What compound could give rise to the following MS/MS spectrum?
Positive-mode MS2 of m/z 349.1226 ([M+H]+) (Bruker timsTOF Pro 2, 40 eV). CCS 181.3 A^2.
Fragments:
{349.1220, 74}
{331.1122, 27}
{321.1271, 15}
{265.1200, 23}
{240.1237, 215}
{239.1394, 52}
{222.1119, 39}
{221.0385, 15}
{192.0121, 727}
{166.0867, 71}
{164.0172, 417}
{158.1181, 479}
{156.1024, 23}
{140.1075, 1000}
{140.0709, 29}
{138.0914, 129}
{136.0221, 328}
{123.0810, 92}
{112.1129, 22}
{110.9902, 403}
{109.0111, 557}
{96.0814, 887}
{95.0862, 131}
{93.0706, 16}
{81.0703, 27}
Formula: C17H20N2O4S
Groups: carboxylic acid; amide; piperidine; thiophene
Smiles: C(=O)(Cc1coc(-c2cccs2)n1)N1CCCC(CCC(=O)O)C1
